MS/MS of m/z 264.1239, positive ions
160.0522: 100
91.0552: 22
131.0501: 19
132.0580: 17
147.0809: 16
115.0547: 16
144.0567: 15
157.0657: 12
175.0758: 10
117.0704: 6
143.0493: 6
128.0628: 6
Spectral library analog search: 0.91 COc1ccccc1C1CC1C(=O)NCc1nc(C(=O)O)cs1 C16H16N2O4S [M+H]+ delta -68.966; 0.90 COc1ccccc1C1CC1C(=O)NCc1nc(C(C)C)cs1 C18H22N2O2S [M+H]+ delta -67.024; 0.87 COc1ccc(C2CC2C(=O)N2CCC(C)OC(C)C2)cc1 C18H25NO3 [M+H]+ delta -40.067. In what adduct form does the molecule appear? [M+H]+. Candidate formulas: C11H18FNO5 (-1.1 ppm), C14H17NO4 (+3.3 ppm), C12H19F2NOS (+4.1 ppm), C9H18ClN5O2 (+6.5 ppm), C5H16F3N7S (+10.0 ppm); 16 CHNOPSFCl formulas within 10 ppm. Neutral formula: C14H17NO4. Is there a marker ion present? 91.0552 = benzyl/tropylium. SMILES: COc1ccccc1C1CC1C(=O)NC(C)C(=O)O. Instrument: Bruker timsTOF Pro 2. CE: 40 eV. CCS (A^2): 230.7.
